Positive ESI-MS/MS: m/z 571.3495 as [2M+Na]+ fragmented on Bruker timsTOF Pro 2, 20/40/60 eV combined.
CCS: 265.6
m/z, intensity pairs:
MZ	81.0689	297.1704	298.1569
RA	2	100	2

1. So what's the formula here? C15H22N4O
2. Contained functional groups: amide, tertiary amine, piperazine, pyrazole
3. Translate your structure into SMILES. [nH]1ccc(C(=O)N2CCN(C3CC4CCC3C4)CC2)n1
